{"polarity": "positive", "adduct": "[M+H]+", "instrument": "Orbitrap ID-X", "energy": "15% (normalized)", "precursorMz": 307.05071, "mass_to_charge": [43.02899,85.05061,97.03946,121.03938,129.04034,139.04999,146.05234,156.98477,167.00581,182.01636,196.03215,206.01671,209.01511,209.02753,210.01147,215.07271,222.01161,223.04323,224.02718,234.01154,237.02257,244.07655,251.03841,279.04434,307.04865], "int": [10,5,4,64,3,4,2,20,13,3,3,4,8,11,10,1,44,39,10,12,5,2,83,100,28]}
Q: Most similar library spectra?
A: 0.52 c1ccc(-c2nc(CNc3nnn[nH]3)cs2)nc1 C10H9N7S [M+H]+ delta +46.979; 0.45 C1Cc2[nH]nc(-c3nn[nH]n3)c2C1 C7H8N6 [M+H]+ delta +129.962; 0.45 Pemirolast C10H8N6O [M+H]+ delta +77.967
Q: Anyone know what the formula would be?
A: C12H8ClFN6O
Q: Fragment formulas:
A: 224.02718 C11H8ClFNO+; 222.01161 C11H6ClFNO+; 167.00581 C9H5ClF+
Q: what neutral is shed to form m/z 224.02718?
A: CHN5
Q: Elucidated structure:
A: Nc1nnnn1N=Cc1ccc(-c2ccc(F)c(Cl)c2)o1
